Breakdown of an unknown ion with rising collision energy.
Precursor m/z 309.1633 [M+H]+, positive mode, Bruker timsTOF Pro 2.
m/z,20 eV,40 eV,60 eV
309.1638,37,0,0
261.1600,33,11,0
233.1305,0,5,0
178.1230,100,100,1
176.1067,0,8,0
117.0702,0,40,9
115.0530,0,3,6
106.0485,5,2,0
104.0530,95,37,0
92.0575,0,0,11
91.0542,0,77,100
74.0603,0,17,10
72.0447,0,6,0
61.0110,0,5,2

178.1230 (C11H16NO+) rules the low-energy spectrum, and 91.0542 (C7H7+) rules the high-energy one.
FRAGMENTS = 261.1600 C15H21N2O2+; 178.1230 C11H16NO+; 117.0702 C9H9+; 104.0530 C4H10NS+; 91.0542 C7H7+; 74.0603 C3H8NO+
FORMULA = C16H24N2O2S
SMILES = CSCCC(N)C(=O)N1CCOC(Cc2ccccc2)C1
